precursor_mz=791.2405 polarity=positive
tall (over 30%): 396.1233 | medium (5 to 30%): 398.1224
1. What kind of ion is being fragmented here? [2M+H]+
2. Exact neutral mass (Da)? 395.1164
3. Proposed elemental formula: C18H17N7O2S
4. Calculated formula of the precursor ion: C36H35N14O4S2+
5. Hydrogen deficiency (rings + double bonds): 14
6. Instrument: Bruker timsTOF Pro 2
7. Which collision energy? 60 eV
8. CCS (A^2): 254.9
